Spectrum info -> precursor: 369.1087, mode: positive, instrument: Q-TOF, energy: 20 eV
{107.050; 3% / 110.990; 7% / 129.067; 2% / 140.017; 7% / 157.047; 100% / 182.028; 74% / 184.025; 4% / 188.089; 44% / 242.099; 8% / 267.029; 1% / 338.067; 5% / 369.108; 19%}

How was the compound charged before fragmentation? [M+H]+. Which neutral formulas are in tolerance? C17H18F2N2O3S (+2.2 ppm), C13H25N2O4PS2 (+5.7 ppm), C12H16F4N6OS (-7.7 ppm), C13H14F2N8OS (+9.5 ppm), C14H19ClF6O2 (+9.9 ppm); 139 CHNOPSFCl formulas within 10 ppm. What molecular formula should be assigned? C17H18F2N2O3S. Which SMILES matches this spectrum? C(CNC(=O)c1ccsc1)C(=O)N(C)Cc1ccc(OC(F)F)cc1.
